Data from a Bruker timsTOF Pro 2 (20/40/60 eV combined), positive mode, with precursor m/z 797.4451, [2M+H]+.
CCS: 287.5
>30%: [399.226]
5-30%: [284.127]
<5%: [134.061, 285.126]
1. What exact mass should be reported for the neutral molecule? 398.2181
2. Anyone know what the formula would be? C21H29F3N2O2
3. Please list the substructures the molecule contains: amide; tertiary amine; benzene ring; morpholine; trifluoromethyl
4. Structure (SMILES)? FC(F)(F)C1CCCCC1NC(=O)c1ccc(CN2CC(C)OC(C)C2)cc1
